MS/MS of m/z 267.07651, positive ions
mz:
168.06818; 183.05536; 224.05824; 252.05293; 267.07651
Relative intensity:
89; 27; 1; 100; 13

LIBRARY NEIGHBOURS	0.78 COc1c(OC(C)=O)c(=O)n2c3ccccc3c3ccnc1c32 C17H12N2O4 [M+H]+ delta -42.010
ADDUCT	[M+H]+
CANDIDATE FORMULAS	C15H10N2O3 (+0.3 ppm), C9H16Cl2N4O (-3.3 ppm), C9H11N6O2P (+4.2 ppm); 16 CHNOPSFCl formulas within 5 ppm
FORMULA	C15H10N2O3
NEUTRAL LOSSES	CH3 (a methyl radical) to 252.05293
NP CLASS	Alkaloids > Tryptophan alkaloids > Carboline alkaloids
SMILES	COc1c(O)c(=O)n2c3ccccc3c3ccnc1c32
NAME	Nigakinone
REPORTED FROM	Picrasma quassioides, Quassia amara, Picrasma excelsa
INSTRUMENT	Orbitrap ID-X
COLLISION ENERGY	45% (normalized)
